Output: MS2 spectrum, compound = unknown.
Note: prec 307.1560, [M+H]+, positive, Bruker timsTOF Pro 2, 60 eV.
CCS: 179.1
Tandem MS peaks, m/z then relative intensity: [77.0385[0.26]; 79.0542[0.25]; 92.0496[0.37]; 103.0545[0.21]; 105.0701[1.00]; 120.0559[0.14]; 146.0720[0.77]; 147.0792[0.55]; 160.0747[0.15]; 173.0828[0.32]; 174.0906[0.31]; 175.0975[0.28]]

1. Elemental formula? C18H18N4O
2. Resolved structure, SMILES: Cc1ccccc1CC(=O)Nc1cccc(-c2nncn2C)c1
